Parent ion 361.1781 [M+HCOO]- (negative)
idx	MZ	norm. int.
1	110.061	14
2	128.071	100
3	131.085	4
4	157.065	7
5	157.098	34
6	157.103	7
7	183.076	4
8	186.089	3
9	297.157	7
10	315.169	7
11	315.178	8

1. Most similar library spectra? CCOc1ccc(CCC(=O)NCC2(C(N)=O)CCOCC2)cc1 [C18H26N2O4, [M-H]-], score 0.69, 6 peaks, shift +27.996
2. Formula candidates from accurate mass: C18H24N2O3 (+3.8 ppm), C15H28N2O3S (-6.9 ppm), C15H25F5O (-8.4 ppm), C23H24O (-8.9 ppm), C18H27ClF2 (+9.4 ppm); 26 CHNOPSFCl formulas within 10 ppm
3. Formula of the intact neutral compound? C18H24N2O3
4. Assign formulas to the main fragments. 315.169 C18H23N2O3-; 157.098 C7H13N2O2-; 157.065 C11H9O-; 128.071 C6H10NO2-; 110.061 C6H8NO-
5. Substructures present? amide; benzene ring
6. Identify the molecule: 4-{[2-(2,3-dihydro-1H-inden-5-yl)acetamido]methyl}oxane-4-carboxamide
7. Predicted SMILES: NC(=O)C1(CNC(=O)Cc2ccc3c(c2)CCC3)CCOCC1
8. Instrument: Bruker timsTOF Pro 2
9. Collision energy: 40 eV
10. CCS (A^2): 188.7
